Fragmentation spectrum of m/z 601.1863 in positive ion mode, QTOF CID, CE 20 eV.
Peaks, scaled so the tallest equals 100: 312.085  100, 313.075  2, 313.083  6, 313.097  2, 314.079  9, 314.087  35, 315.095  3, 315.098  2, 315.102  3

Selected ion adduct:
[2M+Na]+
Calc. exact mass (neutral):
289.0982
What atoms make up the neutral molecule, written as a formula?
C15H16ClN3O
What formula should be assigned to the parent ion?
C30H32Cl2N6NaO2+
